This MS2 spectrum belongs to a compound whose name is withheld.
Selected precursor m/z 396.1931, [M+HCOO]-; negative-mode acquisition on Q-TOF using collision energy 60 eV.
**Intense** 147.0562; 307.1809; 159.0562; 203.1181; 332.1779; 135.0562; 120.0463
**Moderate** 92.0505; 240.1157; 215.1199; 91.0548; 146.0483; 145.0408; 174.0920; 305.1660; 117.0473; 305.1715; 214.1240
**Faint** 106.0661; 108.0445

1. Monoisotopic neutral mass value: 351.1947
2. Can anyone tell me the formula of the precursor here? C22H26N3O4-
3. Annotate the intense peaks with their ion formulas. 307.1809 C20H23N2O-, 159.0562 C9H7N2O-, 147.0562 C8H7N2O-
4. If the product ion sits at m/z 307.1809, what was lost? C2H3NO3
5. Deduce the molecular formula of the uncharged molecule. C21H25N3O2
6. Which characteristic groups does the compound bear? amide; urea; benzene ring; piperidine
7. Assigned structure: NC(=O)Nc1cccc(C(=O)N2CCC(CCc3ccccc3)CC2)c1
8. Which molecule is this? {3-[4-(2-phenylethyl)piperidine-1-carbonyl]phenyl}urea
